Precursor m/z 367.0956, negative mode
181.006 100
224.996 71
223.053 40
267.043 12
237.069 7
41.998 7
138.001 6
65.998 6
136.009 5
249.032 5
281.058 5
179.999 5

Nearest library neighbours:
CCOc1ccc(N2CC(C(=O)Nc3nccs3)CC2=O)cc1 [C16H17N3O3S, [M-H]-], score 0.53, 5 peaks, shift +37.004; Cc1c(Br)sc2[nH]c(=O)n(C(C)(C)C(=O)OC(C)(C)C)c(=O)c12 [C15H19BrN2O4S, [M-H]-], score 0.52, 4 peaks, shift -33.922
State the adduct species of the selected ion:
[M-H]-
Top-ranked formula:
C16H20N2O6S
Which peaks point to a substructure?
41.998 = cyanate
What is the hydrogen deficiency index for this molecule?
8
Does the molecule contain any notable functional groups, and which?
carboxylic acid, ester, thiophene, pyrimidine
Which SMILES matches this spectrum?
CC(C)(C)OC(=O)C(C)(C)n1c(=O)[nH]c2sc(C(=O)O)c(C)c2c1=O
Instrument:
Orbitrap ID-X
CE:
NCE 45
